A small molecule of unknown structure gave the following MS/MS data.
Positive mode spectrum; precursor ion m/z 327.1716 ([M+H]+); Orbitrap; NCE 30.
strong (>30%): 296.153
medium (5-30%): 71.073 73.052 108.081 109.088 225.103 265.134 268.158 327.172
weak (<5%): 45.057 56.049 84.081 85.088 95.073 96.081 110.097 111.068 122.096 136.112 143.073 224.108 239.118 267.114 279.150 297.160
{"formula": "C19H22N2O3", "name": "Humantenmine", "smiles": "CCC1=NC2CC3(C(=O)N(OC)c4ccccc43)C3CC1C2CO3"}
